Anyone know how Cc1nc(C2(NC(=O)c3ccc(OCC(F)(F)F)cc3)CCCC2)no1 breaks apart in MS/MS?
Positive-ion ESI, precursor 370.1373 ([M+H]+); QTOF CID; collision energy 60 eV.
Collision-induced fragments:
strong (>30%): 203.0319 111.0245 83.0298
medium (5-30%): 175.0370 127.0358 125.0402 95.0298 92.0262 77.0393
weak (<5%): 120.0214 109.0766 97.0454
Collision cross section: 187.1
